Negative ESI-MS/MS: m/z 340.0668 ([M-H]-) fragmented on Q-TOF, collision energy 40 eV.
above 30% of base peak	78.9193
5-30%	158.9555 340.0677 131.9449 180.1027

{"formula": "C14H20BrN3O2", "fragments": "180.1027 C10H14NO2-, 158.9555 C4H4BrN2-, 78.9193 Br-", "diagnostic_ions": "78.9193 = bromide", "rdbe": "6", "name": "rac-(1R,3aS,7aR)-2-[(4-bromo-1-methyl-1H-pyrazol-5-yl)methyl]-octahydro-1H-isoindole-1-carboxylic acid", "smiles": "Cn1ncc(Br)c1CN1CC2CCCCC2C1C(=O)O"}
